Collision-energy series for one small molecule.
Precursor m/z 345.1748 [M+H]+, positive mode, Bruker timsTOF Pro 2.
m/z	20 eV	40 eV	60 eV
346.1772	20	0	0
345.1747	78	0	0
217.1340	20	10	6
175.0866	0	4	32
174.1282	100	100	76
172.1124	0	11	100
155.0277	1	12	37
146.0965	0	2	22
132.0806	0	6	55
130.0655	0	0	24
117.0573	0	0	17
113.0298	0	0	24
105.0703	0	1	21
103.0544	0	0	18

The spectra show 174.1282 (C12H16N+) as the strongest signal at low energy, with 172.1124 (C12H14N+) taking its place at high energy.
FRAGMENTS: 217.1340 C13H17N2O+; 175.0866 C10H11N2O+; 174.1282 C12H16N+; 172.1124 C12H14N+; 155.0277 C6H7N2OS+; 146.0965 C10H12N+; 132.0806 C9H10N+; 130.0655 C9H8N+
FORMULA: C18H24N4OS
SMILES: Cc1ncc(CNC(=O)NC(C)c2cccc(N3CCCC3)c2)s1
